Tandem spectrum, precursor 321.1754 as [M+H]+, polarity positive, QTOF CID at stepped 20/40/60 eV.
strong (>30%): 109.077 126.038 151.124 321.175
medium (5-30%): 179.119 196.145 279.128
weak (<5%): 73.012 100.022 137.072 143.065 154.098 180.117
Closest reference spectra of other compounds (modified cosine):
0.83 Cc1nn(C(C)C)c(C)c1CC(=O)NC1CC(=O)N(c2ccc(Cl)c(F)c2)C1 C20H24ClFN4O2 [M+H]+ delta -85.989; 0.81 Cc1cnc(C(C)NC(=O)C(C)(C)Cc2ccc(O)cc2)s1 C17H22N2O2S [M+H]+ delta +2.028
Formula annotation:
C16H24N4OS
Top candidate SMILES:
Cc1csc(C(C)NC(=O)Cc2c(C)nn(C(C)C)c2C)n1
